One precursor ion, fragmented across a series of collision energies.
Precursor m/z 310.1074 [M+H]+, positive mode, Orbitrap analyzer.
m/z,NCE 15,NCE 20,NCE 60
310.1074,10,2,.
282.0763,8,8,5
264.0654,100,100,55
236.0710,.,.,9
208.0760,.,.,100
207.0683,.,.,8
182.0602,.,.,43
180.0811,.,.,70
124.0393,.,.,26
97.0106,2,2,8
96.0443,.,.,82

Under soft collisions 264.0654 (C16H10NO3+) leads; under hard collisions 208.0760 (C14H10NO+) leads.
Question: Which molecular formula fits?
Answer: C18H15NO4
Question: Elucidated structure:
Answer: c1ccccc1Oc1cc(C(=O)OCC)c(=O)n2ccccc12
